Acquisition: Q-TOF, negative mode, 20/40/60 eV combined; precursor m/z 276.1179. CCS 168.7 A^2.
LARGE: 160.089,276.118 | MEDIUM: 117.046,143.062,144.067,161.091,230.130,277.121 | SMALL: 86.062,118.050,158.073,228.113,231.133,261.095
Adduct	[M-H]-
Formula	C14H19N3OS
Smiles	CCC(SC)C(=O)NC(C)c1nc2ccccc2[nH]1
